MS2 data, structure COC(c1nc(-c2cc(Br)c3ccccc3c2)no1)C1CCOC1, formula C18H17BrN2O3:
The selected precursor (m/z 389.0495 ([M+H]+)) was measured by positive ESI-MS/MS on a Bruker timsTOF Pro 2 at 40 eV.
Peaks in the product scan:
83.0497 : 27
85.0655 : 47
115.0765 : 3
126.0470 : 4
204.9651 : 35
230.9683 : 7
232.9709 : 5
258.9871 : 100
272.9661 : 3
Ion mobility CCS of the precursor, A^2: 181.2
